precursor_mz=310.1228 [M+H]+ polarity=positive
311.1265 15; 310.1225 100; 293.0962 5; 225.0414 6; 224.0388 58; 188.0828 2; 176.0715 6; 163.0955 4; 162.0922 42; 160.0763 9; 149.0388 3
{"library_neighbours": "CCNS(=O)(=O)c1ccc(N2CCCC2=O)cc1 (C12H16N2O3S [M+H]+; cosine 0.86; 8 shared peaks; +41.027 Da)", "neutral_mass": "309.1147", "candidate_formulas": "C14H19N3O3S (+2.6 ppm), C10H18F2N5O2P (-3.5 ppm), C8H19ClF3N5O2 (-7.8 ppm), C11H15N7O4 (-9.8 ppm); 38 CHNOPSFCl formulas within 10 ppm", "formula": "C14H19N3O3S", "fragments": "293.0962 C14H17N2O3S+, 224.0388 C10H10NO3S+, 162.0922 C10H12NO+, 160.0763 C10H10NO+", "smiles": "NC1CCN(S(=O)(=O)c2ccc(N3CCCC3=O)cc2)C1", "name": "1-(4-{[(3S)-3-aminopyrrolidin-1-yl]sulfonyl}phenyl)pyrrolidin-2-one", "instrument": "Bruker timsTOF Pro 2", "collision_energy": "20 eV", "ccs": "178.7"}
